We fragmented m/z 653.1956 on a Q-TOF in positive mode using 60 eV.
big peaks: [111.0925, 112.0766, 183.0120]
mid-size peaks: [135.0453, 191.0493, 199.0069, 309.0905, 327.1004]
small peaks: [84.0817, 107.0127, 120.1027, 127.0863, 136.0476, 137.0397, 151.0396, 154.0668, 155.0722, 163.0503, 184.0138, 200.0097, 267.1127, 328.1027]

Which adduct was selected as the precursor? [2M+H]+
Monoisotopic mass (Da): 326.0936
Which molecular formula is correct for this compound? C14H18N2O5S
Major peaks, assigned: 183.0120 C8H7O3S+; 112.0766 C6H10NO+; 111.0925 C6H11N2+
Candidate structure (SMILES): O=C1CCCN1CCNS(=O)(=O)c1ccc2c(c1)OCCO2
Give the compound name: N-[2-(2-oxopyrrolidin-1-yl)ethyl]-2,3-dihydro-1,4-benzodioxine-6-sulfonamide
